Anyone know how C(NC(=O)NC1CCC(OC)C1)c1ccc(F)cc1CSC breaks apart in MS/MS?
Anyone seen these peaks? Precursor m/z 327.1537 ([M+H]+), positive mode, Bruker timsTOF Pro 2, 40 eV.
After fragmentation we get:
67.0553,0.023 [C5H7+]
84.0817,0.030 [C5H10N+]
116.1077,0.037 [C6H14NO+]
123.0612,1.000 [C8H8F+]
169.0489,0.285 [C9H10FS+]
